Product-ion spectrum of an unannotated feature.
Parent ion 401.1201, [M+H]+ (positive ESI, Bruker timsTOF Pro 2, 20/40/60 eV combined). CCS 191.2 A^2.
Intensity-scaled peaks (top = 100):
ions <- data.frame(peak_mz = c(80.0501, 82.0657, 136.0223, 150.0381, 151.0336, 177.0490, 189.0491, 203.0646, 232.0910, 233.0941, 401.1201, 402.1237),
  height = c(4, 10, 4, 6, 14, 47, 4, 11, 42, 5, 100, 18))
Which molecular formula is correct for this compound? C20H21ClN4OS
Structure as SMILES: Cc1cccc(Cl)c1NC(=O)CN1CCN(c2nc3ccccc3s2)CC1
Compound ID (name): 2-[4-(1,3-benzothiazol-2-yl)piperazin-1-yl]-N-(2-chloro-6-methylphenyl)acetamide
